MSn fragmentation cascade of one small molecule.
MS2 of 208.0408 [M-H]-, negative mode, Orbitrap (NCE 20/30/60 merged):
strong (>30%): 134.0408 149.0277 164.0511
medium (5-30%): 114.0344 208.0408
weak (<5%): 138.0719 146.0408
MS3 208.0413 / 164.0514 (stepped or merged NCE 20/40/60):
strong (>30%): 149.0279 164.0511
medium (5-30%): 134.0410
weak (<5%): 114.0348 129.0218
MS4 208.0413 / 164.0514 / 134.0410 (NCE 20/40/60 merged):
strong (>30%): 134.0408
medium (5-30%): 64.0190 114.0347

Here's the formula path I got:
C10H7FNO3-, minus CO2 gives C9H7FNO-, minus CH2O gives C8H5FN-
Assigned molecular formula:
C10H8FNO3
State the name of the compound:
2-(5-Fluoro-2-oxo-3H-indol-1-yl)acetic acid
Molecular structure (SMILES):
O=C(O)CN1C(=O)Cc2cc(F)ccc21
